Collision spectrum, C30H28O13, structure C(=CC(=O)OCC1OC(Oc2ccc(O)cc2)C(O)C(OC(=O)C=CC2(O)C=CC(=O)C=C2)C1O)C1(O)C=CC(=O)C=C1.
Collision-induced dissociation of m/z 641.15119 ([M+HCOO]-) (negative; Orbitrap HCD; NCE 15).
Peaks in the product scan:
161.02406 66 C9H5O3-
179.03420 58 C9H7O4-
323.07526 98 C15H15O8-
485.10815 61 C24H21O11-
595.14490 100 C30H27O13-
